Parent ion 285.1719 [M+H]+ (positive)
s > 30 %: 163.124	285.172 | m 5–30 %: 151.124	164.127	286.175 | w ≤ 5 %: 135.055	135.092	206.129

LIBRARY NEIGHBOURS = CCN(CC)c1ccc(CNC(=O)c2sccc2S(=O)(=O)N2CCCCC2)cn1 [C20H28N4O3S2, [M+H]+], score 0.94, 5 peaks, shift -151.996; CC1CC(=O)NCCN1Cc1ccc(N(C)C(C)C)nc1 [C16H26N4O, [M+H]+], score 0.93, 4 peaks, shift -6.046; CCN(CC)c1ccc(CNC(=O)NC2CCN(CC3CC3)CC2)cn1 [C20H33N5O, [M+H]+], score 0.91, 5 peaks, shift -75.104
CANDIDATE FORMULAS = C8H22ClFN8 (+2.2 ppm), C16H20N4O (+3.2 ppm), C12H25FO6 (+3.9 ppm), C11H26FN2O3P (-6.6 ppm), C13H24N4OS (-8.7 ppm); 16 CHNOPSFCl formulas within 10 ppm
FORMULA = C16H20N4O
FRAGMENTS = 163.124 C10H15N2+, 151.124 C9H15N2+
GROUPS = amide, pyridine
NAME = N-{[6-(diethylamino)pyridin-3-yl]methyl}pyridine-2-carboxamide
SMILES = CCN(CC)c1ccc(CNC(=O)c2ccccn2)cn1
INSTRUMENT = Bruker timsTOF Pro 2
COLLISION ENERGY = 20 eV
CCS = 173.0
